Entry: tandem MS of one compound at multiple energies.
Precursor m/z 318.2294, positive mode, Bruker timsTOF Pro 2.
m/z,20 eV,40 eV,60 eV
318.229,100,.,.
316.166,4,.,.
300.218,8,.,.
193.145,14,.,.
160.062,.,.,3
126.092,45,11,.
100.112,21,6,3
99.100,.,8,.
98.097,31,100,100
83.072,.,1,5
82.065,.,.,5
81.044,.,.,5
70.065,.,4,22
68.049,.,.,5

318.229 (C17H28N5O+) rules the low-energy spectrum, and 98.097 (C6H12N+) rules the high-energy one.
- Determine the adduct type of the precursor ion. [M+H]+
- Write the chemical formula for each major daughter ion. 193.145 C10H17N4+; 126.092 C7H12NO+; 100.112 C6H14N+; 98.097 C6H12N+; 70.065 C4H8N+
- Formula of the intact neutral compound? C17H27N5O
- Propose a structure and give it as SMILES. CCN(CC(=O)N1CCC(N(C)Cc2ncccn2)C1)C1CC1
